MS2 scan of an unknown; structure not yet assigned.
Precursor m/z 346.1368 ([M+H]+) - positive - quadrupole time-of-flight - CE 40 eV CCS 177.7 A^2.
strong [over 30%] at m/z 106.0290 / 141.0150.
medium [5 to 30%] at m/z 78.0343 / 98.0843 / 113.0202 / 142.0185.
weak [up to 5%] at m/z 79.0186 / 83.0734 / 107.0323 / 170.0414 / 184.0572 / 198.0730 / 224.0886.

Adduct [M+H]+ -> M = 346.1368 - 1.0073 = 345.1295 Da
Accurate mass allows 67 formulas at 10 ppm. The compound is C18H17F2N3O2 (+1.9 ppm, 11 rings plus double bonds).
Fragments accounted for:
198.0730 C10H10F2NO+, loss of C8H8N2O
184.0572 C9H8F2NO+, loss of C9H10N2O
141.0150 C7H3F2O+, loss of C11H15N3O
113.0202 C6H3F2+, loss of C12H15N3O2
106.0290 C6H4NO+, loss of C12H14F2N2O
98.0843 C5H10N2+, loss of C13H8F2NO2
78.0343 C5H4N+, loss of C13H14F2N2O2
Substructure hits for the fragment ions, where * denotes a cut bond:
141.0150 *C(=O)c1ccc(F)cc1F
113.0202 *c1ccc(F)cc1F
106.0290 *Cc1ccc(C#N)o1
98.0843 *N1CCCN(*)CC1
Confirmed: N#Cc1ccc(CN2CCCN(C(=O)c3ccc(F)cc3F)CC2)o1 (C18H17F2N3O2).
